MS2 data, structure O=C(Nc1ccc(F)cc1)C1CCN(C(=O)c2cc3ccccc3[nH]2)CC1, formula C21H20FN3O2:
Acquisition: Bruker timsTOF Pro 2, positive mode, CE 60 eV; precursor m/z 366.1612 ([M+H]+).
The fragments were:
High [30-100%]: [84.0809 89.0388 112.0759 116.0498 144.0449]
Mid [5-30%]: [94.0654 110.0402]
Low [0-5%]: [67.0541 77.0383 83.0294 130.0652 138.0353]
Collision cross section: 189.7
